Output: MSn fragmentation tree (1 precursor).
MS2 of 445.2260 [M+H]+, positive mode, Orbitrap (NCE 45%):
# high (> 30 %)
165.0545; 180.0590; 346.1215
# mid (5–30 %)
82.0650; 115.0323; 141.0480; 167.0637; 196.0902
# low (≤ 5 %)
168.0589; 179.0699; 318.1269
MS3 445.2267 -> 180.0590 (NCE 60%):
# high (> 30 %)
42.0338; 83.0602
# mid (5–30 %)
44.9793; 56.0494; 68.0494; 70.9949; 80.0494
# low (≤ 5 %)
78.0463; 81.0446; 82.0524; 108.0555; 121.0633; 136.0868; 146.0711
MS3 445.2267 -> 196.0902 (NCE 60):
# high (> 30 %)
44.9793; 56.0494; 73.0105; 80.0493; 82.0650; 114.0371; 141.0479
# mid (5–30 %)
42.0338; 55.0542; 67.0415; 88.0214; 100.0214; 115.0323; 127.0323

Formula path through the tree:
C23H33N4O3S+ -(C15H23NO3)-> C8H10N3S+
C23H33N4O3S+ -(C14H19NO3)-> C9H14N3S+
1. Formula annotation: C23H32N4O3S
2. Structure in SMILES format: COc1ccc(C(=O)N2CCN(c3nc(CN4CCC(C)CC4)cs3)CC2)c(OC)c1
3. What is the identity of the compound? 1-(2,4-DIMETHOXYBENZOYL)-4-{4-[(4-METHYLPIPERIDIN-1-YL)METHYL]-1,3-THIAZOL-2-YL}PIPERAZINE
